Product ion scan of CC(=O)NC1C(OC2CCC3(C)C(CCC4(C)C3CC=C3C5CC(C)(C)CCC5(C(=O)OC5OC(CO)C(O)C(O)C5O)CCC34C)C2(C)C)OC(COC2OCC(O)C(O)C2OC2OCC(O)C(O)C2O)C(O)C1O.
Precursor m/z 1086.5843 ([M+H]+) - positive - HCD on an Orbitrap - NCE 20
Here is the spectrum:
{126.055, 5} {138.055, 7} {168.066, 10} {186.076, 7} {204.087, 100} {222.098, 13} {336.129, 23} {468.171, 15}
